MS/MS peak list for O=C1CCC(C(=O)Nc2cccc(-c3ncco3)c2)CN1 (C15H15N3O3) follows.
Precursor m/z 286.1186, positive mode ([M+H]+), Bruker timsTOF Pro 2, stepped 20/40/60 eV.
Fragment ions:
strong (>30%): 161.072 [C9H9N2O+] 286.120 [C15H16N3O3+]
medium (5-30%): 98.061 [C5H8NO+] 106.066 [C7H8N+] 144.046 [C9H6NO+] 159.056 [C9H7N2O+] 187.051 [C10H7N2O2+] 215.082 [C12H11N2O2+] 257.092 [C14H13N2O3+]
weak (<5%): 116.050 [C8H6N+] 126.056 [C6H8NO2+] 229.098 [C13H13N2O2+]
Collision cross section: 158.2
